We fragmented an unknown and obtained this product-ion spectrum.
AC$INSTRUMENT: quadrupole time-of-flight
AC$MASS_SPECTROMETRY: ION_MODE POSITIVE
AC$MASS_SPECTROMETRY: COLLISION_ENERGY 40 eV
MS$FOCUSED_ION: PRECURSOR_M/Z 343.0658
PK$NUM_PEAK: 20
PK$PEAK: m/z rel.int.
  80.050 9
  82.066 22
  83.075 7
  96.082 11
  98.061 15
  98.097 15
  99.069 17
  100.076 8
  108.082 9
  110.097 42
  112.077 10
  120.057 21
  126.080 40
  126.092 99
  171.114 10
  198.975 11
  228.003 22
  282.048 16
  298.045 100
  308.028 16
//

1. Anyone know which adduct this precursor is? [M+H]+
2. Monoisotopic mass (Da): 342.0579
3. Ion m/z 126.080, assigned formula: C6H10N2O+
4. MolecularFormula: C14H19BrN2O3
5. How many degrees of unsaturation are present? 6
6. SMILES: C1(O)(C(N)=O)CCCN(CCOc2ccccc2Br)C1
